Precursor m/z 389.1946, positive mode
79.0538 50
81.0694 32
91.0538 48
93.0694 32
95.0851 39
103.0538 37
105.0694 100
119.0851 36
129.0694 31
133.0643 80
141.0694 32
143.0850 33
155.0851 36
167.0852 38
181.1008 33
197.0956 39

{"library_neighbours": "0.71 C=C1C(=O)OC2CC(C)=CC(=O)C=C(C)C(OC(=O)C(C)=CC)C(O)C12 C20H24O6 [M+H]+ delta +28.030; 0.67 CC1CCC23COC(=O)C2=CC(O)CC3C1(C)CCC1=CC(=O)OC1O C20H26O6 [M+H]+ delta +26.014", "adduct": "[M+H-H2O]+", "neutral_mass": "406.1992", "candidate_formulas": "C17H32FN4O2PS (+2.8 ppm), C22H30O7 (-3.1 ppm), C17H34Cl2F2N2O2 (+3.3 ppm); 50 CHNOPSFCl formulas within 5 ppm", "formula": "C22H30O7", "precursor_ion": "C22H29O6+", "np_class": "Terpenoids > Diterpenoids", "smiles": "C=C1C(=O)C23C(O)C1CCC2C12COC3(O)C(O)C1C(C)(C)CCC2OC(C)=O", "name": "Lasiokaurin", "instrument": "Orbitrap ID-X", "collision_energy": "NCE 60"}
